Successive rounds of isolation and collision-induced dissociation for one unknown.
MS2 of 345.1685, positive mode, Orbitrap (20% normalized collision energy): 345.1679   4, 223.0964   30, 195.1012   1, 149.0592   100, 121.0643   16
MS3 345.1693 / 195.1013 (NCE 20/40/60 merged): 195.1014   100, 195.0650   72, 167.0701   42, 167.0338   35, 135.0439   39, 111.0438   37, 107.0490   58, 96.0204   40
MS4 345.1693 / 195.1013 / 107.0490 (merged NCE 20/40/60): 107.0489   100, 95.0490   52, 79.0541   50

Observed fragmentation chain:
C20H25O5+, minus C9H10O2 gives C11H15O3+, minus C4H8O2 gives C7H7O+
- Ion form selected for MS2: [M+H]+
- Elemental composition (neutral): C20H24O5
- Proposed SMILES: c1c(OCC)c(OC)cc(OCC)c1C(=O)c1ccccc1OCC
